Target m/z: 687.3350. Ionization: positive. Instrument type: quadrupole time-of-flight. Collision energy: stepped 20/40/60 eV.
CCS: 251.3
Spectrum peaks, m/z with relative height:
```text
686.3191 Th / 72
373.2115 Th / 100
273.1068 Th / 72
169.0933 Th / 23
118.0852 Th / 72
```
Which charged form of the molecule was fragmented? [2M+Na]+. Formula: C18H24N2O4. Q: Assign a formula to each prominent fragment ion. 118.0852 C5H12NO2+. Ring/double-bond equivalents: 8. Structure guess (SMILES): CCCc1ccc(C(=O)NC2CCCCN(CC(=O)O)C2=O)cc1. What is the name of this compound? 2-[2-oxo-3-(4-propylbenzamido)azepan-1-yl]acetic acid.
